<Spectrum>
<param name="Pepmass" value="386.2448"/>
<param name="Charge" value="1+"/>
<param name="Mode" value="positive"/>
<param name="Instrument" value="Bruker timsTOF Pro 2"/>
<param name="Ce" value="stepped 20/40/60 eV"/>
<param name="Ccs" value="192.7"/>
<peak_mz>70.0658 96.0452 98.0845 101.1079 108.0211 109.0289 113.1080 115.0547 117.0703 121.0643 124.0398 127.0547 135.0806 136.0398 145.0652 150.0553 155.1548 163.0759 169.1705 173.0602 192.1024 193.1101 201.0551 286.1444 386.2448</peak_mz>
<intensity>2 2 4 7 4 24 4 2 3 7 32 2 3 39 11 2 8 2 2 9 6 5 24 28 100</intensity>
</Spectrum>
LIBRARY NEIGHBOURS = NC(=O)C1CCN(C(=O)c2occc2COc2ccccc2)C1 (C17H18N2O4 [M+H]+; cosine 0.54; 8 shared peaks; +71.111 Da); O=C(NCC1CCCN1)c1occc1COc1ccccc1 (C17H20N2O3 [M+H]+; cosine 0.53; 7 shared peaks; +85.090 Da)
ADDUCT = [M+H]+
NEUTRAL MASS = 385.2365
CANDIDATE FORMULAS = C22H31N3O3 (+2.5 ppm), C13H36N7O2PS (-3.5 ppm), C17H37F2N3S2 (-5.6 ppm), C19H32F5NO (-7.5 ppm); 44 CHNOPSFCl formulas within 10 ppm
FORMULA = C22H31N3O3
FRAGMENTS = 286.1444 C17H20NO3+; 201.0551 C12H9O3+; 173.0602 C11H9O2+; 155.1548 C9H19N2+; 145.0652 C10H9O+; 136.0398 C7H6NO2+; 124.0398 C6H6NO2+; 109.0289 C6H5O2+
RDBE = 9
GROUPS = amide, tertiary amine, benzene ring, piperazine, furan
SMILES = c1cccc(OCc2ccoc2C(=O)NCC(C(C)C)N2CCN(C)CC2)c1
